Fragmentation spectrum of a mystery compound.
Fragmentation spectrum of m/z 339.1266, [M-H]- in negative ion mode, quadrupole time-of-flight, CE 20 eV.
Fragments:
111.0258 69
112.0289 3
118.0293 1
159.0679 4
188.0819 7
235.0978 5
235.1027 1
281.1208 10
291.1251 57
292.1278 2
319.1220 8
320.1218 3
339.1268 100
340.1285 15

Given [M-H]-, one obtains M = 339.1266 + 1.0073 = 340.1339 Da.
Taking C18H17FN4O2 from the 59 candidates at 10 ppm (+0.9 ppm error, RDBE 12).
Working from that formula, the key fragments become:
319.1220 C18H15N4O2-, loss of hydrogen fluoride (FH)
291.1251 C17H15N4O-, loss of CHFO
281.1208 C16H14FN4-, loss of C2H2O2
159.0679 C8H7N4-, loss of C10H9FO2
111.0258 C6H4FO-, loss of C12H12N4O
Structural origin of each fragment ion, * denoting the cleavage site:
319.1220 *c1ccccc1OCC(=O)Nc1ccccc1-c1nncn1CC
159.0679 *Nc1ccccc1-c1nncn1*
111.0258 *Oc1ccccc1F
The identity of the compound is c1cccc(-c2nncn2CC)c1NC(=O)COc1ccccc1F, formula C18H17FN4O2.
